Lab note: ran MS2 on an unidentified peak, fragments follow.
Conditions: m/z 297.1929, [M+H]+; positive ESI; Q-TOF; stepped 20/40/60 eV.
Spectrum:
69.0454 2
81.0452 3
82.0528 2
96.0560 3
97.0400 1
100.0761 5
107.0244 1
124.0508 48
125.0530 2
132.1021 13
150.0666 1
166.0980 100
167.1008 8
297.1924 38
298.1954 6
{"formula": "C14H24N4O3", "groups": "methoxy; urea; morpholine; pyrazole", "smiles": "n1(C)cc(NC(=O)N2CCOCC2COC)c(C(C)C)n1"}
